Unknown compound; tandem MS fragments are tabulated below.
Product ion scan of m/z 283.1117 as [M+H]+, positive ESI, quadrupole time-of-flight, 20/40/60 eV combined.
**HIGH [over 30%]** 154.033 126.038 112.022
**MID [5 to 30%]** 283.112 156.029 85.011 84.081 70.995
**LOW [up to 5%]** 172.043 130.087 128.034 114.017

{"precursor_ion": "C13H19N2O3S+", "fragments": "154.033 C7H8NOS+, 126.038 C6H8NS+, 112.022 C5H6NS+, 84.081 C5H10N+", "formula": "C13H18N2O3S", "groups": "carboxylic acid; amide; pyrrolidine; thiazole", "smiles": "C(Cc1csc(C)n1)C(=O)N1CCCC1(C)C(=O)O"}
